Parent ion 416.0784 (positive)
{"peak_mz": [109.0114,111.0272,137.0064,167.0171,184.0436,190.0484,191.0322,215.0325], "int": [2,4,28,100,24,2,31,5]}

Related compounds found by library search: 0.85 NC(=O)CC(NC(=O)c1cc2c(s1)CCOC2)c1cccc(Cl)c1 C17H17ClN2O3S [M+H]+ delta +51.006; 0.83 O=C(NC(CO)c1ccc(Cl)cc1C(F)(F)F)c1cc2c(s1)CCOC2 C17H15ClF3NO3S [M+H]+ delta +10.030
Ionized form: [M+H]+
State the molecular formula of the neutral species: C18H16F3NO5S
Proposed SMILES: O=C(O)CC(NC(=O)c1cc2c(s1)CCOC2)c1ccc(OC(F)(F)F)cc1
MS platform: Bruker timsTOF Pro 2
Which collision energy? 40 eV
Collision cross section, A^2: 196.8
